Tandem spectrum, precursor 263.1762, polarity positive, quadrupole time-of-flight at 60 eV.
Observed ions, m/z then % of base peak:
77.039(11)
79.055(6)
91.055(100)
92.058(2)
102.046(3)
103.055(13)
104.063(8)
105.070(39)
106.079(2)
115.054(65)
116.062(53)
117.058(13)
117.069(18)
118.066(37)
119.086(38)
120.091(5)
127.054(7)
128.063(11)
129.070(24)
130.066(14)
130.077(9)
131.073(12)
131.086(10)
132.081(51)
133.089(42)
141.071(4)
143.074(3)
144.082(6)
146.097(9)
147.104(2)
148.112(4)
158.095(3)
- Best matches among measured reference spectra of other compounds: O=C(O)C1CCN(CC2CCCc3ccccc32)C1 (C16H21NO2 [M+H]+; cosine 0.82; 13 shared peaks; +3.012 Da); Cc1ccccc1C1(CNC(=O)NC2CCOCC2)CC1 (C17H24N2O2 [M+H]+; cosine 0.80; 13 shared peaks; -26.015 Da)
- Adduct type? [M+H]+
- What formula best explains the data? C15H22N2O2
- Which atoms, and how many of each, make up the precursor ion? C15H23N2O2+
- SMILES: N1(C(=O)NC)CC(c2cc(C)ccc2C)OCC1C
